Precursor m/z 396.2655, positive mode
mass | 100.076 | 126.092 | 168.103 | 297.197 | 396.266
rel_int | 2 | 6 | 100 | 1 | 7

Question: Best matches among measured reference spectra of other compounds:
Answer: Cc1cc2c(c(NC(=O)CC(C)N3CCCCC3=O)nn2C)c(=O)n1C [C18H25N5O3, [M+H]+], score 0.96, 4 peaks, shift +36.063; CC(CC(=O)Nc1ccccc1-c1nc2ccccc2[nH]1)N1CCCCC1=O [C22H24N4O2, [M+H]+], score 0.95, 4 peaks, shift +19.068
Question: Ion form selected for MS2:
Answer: [M+H]+
Question: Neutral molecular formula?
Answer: C24H33N3O2
Question: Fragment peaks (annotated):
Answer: 168.103 C9H14NO2+; 126.092 C7H12NO+
Question: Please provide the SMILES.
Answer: O=C1CCCCN1C(C)CC(=O)N1CCC(c2c[nH]c3c(CC)cccc23)CC1
Question: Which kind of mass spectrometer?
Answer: Bruker timsTOF Pro 2
Question: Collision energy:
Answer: 20 eV
Question: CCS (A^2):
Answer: 208.8
